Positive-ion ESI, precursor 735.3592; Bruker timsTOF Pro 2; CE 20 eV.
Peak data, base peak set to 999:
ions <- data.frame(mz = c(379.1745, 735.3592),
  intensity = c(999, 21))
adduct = [2M+Na]+
formula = C19H24N4O3
precursor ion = C38H48N8NaO6+
